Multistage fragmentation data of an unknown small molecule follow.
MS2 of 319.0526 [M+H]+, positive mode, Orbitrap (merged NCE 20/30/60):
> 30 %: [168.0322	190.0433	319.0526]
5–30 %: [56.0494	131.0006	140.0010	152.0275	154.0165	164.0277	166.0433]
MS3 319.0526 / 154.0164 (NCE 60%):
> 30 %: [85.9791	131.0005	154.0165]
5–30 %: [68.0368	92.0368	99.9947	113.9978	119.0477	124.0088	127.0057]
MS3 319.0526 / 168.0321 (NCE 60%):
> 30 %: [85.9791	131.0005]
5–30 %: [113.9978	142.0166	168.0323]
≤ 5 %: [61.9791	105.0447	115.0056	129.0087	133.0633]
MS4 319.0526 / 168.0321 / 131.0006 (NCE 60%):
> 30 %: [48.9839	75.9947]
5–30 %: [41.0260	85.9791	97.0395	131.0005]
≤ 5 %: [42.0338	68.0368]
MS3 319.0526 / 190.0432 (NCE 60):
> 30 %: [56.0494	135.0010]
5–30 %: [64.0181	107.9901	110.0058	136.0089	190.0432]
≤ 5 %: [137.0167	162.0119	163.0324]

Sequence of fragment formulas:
C13H12ClN6S+, minus C7H7N3S gives C6H5ClN3+
C13H12ClN6S+, minus C6H5N3S gives C7H7ClN3+
C13H12ClN6S+, minus C4H4ClN3 gives C9H8N3S+
What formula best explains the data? C13H11ClN6S
What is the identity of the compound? 5-chloro-N-(1-{thieno[3,2-d]pyrimidin-4-yl}azetidin-3-yl)pyrimidin-2-amine
Suggested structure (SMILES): Clc1cnc(NC2CN(c3ncnc4ccsc34)C2)nc1
